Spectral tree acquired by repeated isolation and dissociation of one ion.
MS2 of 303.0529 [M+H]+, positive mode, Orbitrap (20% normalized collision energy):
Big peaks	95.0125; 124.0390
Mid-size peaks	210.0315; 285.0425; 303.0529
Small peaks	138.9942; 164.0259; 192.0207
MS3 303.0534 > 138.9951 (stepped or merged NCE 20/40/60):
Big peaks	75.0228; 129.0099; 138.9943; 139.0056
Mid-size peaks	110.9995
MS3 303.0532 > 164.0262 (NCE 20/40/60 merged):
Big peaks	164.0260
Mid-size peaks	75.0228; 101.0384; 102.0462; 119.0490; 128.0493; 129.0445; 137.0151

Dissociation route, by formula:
C15H12ClN2O3+ -(C6H5NO3)-> C9H7ClN+
1. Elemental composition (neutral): C15H11ClN2O3
2. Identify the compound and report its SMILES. O=C(NCc1cc(-c2ccc(Cl)cc2)on1)c1ccco1
